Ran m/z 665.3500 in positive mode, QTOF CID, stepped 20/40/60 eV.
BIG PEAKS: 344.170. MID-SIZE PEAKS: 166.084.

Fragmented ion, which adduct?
[2M+Na]+
What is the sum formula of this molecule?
C15H23N5O3
Major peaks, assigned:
344.170 C15H23N5NaO3+; 166.084 C7H13NNaO2+
Sum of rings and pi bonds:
7
What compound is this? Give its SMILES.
CN(C)c1nccc(CNC(=O)N2CCCC(CC(=O)O)C2)n1
